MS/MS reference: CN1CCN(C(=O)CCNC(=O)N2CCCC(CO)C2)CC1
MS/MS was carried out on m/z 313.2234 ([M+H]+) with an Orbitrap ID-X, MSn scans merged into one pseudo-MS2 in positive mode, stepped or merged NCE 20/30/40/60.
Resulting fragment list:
198.1235 / 999, 116.1068 / 879, 101.1072 / 708, 142.0861 / 448, 155.0813 / 384, 58.0650 / 378, 213.1233 / 376, 70.0286 / 247, 313.2230 / 216, 98.0963 / 134, 44.0495 / 127, 88.0391 / 105
